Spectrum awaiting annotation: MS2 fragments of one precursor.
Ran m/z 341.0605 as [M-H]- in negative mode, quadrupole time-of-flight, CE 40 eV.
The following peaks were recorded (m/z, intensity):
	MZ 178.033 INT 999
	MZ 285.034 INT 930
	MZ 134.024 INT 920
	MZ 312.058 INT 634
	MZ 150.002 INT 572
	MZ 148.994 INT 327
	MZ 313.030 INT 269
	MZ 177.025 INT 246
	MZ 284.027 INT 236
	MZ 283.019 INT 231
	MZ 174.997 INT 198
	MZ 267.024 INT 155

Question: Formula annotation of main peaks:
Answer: 285.034 C14H9N2O3S-, 178.033 C9H8NOS-, 134.024 C7H4NO2-
Question: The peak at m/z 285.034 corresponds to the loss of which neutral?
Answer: C3H4O
Question: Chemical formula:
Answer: C17H14N2O4S
Question: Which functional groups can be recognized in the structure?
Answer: amide, lactam, thioether, benzene ring
Question: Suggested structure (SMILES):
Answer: O=C1CCSc2ccc(C(=O)Nc3ccc4c(c3)OCO4)cc2N1
